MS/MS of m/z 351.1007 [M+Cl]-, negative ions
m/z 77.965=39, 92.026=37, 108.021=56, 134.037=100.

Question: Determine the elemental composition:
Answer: C18H20O5
Question: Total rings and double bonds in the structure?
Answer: 9
Question: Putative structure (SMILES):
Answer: COc1cc(OC)c(CCC(=O)c2ccc(O)cc2)c(OC)c1
Question: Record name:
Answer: Loureirin B
Question: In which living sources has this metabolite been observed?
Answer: Garcinia dulcis
Question: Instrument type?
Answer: Orbitrap ID-X
Question: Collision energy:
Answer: NCE 60%
